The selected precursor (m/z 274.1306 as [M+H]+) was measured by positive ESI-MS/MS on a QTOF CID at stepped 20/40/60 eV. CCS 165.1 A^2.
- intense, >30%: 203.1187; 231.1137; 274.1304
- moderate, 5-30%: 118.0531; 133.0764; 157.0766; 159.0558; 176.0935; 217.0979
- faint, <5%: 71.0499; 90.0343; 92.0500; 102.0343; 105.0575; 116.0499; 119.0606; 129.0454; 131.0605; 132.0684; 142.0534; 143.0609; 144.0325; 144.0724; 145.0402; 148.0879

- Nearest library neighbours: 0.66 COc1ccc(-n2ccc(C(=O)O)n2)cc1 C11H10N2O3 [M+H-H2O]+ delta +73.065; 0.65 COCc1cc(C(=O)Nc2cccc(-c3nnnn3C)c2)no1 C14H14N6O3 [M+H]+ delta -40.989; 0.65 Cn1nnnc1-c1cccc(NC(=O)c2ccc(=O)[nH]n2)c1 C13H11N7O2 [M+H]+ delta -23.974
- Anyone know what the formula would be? C13H15N5O2
- Molecular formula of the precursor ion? C13H16N5O2+
- Top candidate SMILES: c1(-c2nnnn2C)cccc(NC(=O)C2CCCO2)c1
- Compound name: N-[3-(1-methyl-1H-1,2,3,4-tetrazol-5-yl)phenyl]oxolane-2-carboxamide
